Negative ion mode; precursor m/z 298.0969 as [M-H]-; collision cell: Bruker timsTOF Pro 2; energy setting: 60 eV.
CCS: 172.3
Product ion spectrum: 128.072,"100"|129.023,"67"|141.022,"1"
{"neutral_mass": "299.1037", "precursor_ion": "C13H17ClN3O3-", "fragments": "129.023 C5H6ClN2-; 128.072 C6H10NO2-", "formula": "C13H18ClN3O3", "rdbe": "6", "groups": "carboxylic acid; amide; pyrazole; aryl chloride", "smiles": "Cc1c(Cl)c(C)nn1CC(=O)NC(C)(C(=O)O)C1CC1"}
